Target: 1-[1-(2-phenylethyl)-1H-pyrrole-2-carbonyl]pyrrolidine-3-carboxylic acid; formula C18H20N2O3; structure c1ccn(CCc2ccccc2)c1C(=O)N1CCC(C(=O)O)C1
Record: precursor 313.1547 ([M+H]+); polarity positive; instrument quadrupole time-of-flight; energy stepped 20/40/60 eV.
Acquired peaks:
77.0393 5 C6H5+
79.0553 4 C6H7+
80.0512 3 C5H6N+
103.0549 9 C8H7+
105.0706 30 C8H9+
131.0503 13
142.0512 19 C6H8NO3+
168.0823 8 C12H10N+
170.0975 12 C12H12N+
180.0821 9 C13H10N+
198.0925 100 C13H12NO+
313.1556 39 C18H21N2O3+
CCS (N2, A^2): 169.5
